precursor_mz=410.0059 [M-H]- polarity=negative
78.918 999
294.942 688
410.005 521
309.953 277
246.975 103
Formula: C17H18BrNO4S
Fragments: 309.953 C12H9BrNO2S-; 294.942 C12H8BrO2S-; 78.918 Br-
Diagnostic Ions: 78.918 = bromide
Smiles: CC(C)C(NS(=O)(=O)c1ccc(-c2ccc(Br)cc2)cc1)C(=O)O
Instrument: Orbitrap ID-X
Collision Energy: NCE 20/30/60 merged
